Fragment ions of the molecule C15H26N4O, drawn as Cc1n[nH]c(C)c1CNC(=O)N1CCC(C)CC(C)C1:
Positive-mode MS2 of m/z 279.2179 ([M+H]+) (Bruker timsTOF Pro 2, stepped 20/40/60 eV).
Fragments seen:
S, over 30%: m/z 97.0765 [C5H9N2+],109.0766 [C6H9N2+],152.0824 [C7H10N3O+],279.2186 [C15H27N4O+]
M, 5 to 30%: m/z 154.1230 [C9H16NO+],171.1496 [C9H19N2O+],183.1499 [C10H19N2O+]
W, up to 5%: m/z 82.0656 [C5H8N+],112.0760 [C6H10NO+],126.1280 [C8H16N+],128.1439 [C8H18N+]
